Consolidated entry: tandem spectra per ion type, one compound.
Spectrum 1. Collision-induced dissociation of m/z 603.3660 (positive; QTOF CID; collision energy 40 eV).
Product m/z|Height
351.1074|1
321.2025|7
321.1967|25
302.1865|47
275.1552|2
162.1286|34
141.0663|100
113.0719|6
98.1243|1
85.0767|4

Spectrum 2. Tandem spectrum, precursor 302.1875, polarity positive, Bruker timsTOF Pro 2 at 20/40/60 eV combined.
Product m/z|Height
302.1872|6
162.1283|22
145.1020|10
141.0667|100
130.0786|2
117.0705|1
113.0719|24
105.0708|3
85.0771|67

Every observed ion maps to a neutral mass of 301.1794 from 603.3660 as [2M+H]+, 301.1802 from 302.1875 as [M+H]+.
formula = C17H23N3O2
fragments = from the [M+H]+ precursor, 162.1283 C11H16N+; 145.1020 C11H13+; 141.0667 C6H9N2O2+; 113.0719 C5H9N2O+; 85.0771 C4H9N2+
smiles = Cc1ccccc1C1CCCN1C(=O)CN1CCNCC1=O
